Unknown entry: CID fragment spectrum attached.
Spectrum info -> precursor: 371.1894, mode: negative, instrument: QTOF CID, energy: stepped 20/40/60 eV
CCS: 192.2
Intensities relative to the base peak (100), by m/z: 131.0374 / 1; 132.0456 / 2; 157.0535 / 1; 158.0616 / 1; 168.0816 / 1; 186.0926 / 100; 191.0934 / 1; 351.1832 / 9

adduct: [M-H]-
neutral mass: 372.1962
fragments: 351.1832 C20H23N4O2-, 186.0926 C12H12NO-
neutral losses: FH (hydrogen fluoride) to 351.1832
formula: C20H25FN4O2
rdbe: 10
smiles: COCc1nc2n(n1)CC(NC(=O)C1(c3ccccc3F)CCCC1)CC2
